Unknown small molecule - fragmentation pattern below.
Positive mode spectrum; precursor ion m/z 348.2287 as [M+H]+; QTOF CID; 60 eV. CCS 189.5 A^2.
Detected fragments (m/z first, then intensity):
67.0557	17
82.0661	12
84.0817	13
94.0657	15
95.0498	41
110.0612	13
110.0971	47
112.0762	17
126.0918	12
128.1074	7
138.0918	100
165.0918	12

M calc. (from [M+H]+): 348.2287 - 1.0073 = 347.2214 Da
The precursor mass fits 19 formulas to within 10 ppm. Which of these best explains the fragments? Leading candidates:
C12H29N9OS -0.4 ppm, 100%
C19H29N3O3 +1.5 ppm, 100%
C15H25N9O +9.3 ppm, 100%
Fragment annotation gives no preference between C19H29N3O3 and C15H25N9O; C19H29N3O3 is the formula (+1.5 ppm, RDBE 7).
Diagnostic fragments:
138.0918 C8H12NO+, loss of C11H18N2O2
112.0762 C6H10NO+, loss of C13H20N2O2
110.0971 C7H12N+, loss of C12H18N2O3
110.0612 C6H8NO+, loss of C13H22N2O2
95.0498 C6H7O+, loss of C13H23N3O2
94.0657 C6H8N+, loss of C13H22N2O3
67.0557 C5H7+, loss of C14H23N3O3
Here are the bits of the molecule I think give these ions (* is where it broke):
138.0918 *CCNC(=O)C1CCCC1*
112.0762 *C(=O)C1CCCC1N
110.0612 *C(=O)C1CCCC1N
95.0498 *C(=O)C1CCCC1*
Final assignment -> 2-amino-N-[2-(6,7-dimethoxy-1,2,3,4-tetrahydroisoquinolin-2-yl)ethyl]cyclopentane-1-carboxamide, C19H29N3O3, C1(N)CCCC1C(=O)NCCN1CCc2cc(OC)c(OC)cc2C1
